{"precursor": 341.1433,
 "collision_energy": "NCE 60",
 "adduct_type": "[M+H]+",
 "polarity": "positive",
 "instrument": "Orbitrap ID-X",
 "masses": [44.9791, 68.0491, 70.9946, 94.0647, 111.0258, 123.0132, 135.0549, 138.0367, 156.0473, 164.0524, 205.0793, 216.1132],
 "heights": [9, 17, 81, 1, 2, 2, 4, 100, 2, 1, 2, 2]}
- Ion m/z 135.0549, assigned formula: C7H7N2O+
- Which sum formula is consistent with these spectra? C18H20N4OS
- Any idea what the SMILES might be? c1ccc2oc(N3CCN(Cc4csc(C5CC5)n4)CC3)nc2c1
